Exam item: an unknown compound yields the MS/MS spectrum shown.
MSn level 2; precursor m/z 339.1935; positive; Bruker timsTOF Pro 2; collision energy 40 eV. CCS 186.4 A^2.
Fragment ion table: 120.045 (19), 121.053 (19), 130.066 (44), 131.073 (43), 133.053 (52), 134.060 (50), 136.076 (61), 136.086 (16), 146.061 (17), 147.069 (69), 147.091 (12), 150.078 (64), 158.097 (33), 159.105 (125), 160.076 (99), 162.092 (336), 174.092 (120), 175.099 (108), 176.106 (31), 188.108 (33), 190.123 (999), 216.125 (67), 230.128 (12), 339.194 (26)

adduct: [M+H]+
formula: C18H22N6O
smiles: N(c1ccc2nnc(C)n2n1)C1CCCN(c2ccccc2OC)C1
name: 1-(2-methoxyphenyl)-N-{3-methyl-[1,2,4]triazolo[4,3-b]pyridazin-6-yl}piperidin-3-amine
